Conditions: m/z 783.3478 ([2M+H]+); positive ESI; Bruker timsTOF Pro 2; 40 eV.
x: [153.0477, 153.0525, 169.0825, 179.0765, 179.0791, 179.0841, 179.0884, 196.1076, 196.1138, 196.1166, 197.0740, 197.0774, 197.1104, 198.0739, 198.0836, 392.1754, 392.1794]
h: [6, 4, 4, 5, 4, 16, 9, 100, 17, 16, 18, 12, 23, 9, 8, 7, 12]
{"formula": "C20H23F2N3O3", "fragments": "197.0774 C11H11F2O+, 196.1076 C9H14N3O2+, 169.0825 C10H11F2+", "smiles": "CC1Cc2c(C(=O)NC3(c4ccc(F)cc4F)CCOCC3)n[nH]c2C(C)O1"}
